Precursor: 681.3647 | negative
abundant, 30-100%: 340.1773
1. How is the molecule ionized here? [2M-H]-
2. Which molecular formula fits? C18H23N5O2
3. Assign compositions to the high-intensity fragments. 340.1773 C18H22N5O2-
4. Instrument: Bruker timsTOF Pro 2
5. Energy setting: stepped 20/40/60 eV
6. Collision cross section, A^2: 264.2
